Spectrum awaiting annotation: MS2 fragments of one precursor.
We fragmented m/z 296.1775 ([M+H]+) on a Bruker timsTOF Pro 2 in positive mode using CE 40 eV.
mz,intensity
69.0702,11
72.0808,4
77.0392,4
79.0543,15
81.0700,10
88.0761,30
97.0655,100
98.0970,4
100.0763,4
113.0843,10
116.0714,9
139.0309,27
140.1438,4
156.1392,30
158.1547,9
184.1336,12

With [M+H]+ as the ion type, we get M = 296.1775 - 1.0073 = 295.1702.
A 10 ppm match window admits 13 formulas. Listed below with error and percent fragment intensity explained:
C16H26NO2P +0.4 ppm, 86%
C15H22FN3O2 +2.1 ppm, 96%
C10H25N5O3S +8.2 ppm, 93%
On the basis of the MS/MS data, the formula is C15H22FN3O2 (+2.1 ppm; 6 rings and double bonds).
Fragment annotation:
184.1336 C10H18NO2+, loss of C5H5FN2
156.1392 C9H18NO+, loss of C6H5FN2O
139.0309 C6H4FN2O+, loss of C9H19NO
113.0843 C6H11NO+, loss of C9H12FN2O
97.0655 C6H9O+, loss of C9H14FN3O
88.0761 C4H10NO+, loss of C11H13FN2O
81.0700 C6H9+, loss of C9H14FN3O2
79.0543 C6H7+, loss of C9H16FN3O2
69.0702 C5H9+, loss of C10H14FN3O2
Our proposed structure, O=C(Nc1ccncc1F)N(CCC)CC1CCCCO1, matches the formula C15H22FN3O2.
